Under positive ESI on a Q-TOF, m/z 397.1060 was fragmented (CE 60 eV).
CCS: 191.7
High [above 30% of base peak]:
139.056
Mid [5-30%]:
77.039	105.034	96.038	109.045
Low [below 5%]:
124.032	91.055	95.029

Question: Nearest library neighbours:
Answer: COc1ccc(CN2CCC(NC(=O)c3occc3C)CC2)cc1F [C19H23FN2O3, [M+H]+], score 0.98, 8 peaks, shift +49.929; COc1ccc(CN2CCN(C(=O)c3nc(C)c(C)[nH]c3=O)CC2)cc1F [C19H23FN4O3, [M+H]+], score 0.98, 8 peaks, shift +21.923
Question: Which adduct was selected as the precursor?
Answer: [M+H]+
Question: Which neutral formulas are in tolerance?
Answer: C18H21FN2O3S2 (+2.4 ppm), C14H17F4N4O3P (+3.2 ppm), C23H21ClO2S (+9.2 ppm); 200 CHNOPSFCl formulas within 10 ppm
Question: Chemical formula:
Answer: C18H21FN2O3S2
Question: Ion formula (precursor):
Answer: C18H22FN2O3S2+
Question: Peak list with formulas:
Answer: 139.056 C8H8FO+, 109.045 C7H6F+, 105.034 C7H5O+, 96.038 C6H5F+, 77.039 C6H5+
Question: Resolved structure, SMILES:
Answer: COc1ccc(CSc2ccc(S(=O)(=O)N3CCCCC3)cn2)cc1F
